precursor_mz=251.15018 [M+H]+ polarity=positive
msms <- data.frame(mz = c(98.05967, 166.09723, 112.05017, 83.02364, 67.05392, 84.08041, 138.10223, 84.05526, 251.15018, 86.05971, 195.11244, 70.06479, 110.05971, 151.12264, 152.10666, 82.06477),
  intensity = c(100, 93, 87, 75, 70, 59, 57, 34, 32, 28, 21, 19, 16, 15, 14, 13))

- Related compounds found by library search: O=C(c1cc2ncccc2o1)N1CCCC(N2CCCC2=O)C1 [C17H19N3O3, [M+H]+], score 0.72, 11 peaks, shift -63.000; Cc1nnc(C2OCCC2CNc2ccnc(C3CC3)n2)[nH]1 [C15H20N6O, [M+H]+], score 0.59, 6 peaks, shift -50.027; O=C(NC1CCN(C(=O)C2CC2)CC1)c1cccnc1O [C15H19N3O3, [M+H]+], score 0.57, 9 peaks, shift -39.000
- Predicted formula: C12H18N4O2
- Determine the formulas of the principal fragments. 166.09723 C8H12N3O+, 138.10223 C7H12N3+, 112.05017 C4H6N3O+, 98.05967 C5H8NO+, 84.08041 C5H10N+, 84.05526 C3H6N3+, 83.02364 C3H3N2O+, 67.05392 C5H7+
- Diagnostic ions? 84.08041 = tetrahydropyridinium (piperidine type); 70.06479 = pyrrolinium (proline/pyrrolidine immonium)
- Annotation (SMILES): Cc1nnc(N2CCCC(N3CCCC3=O)C2)o1
- MS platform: Orbitrap ID-X
- Which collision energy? NCE 45
